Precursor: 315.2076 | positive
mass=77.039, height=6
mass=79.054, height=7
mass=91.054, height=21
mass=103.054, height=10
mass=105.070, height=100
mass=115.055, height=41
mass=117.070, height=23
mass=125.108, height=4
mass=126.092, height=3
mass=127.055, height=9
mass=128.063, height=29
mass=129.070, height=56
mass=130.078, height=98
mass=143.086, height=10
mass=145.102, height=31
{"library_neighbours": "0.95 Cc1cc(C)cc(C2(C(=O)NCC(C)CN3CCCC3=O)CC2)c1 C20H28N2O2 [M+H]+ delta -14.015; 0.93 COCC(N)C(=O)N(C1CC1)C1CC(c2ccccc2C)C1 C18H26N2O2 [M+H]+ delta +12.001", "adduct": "[M+H]+", "formula": "C19H26N2O2", "fragments": "130.078 C10H10+; 129.070 C10H9+; 105.070 C8H9+", "smiles": "Cc1cc(C)cc(C2(C(=O)NC(C)CN3CCCC3=O)CC2)c1", "name": "1-(3,5-dimethylphenyl)-N-[1-(2-oxopyrrolidin-1-yl)propan-2-yl]cyclopropane-1-carboxamide", "instrument": "Bruker timsTOF Pro 2", "collision_energy": "60 eV", "ccs": "181.4"}
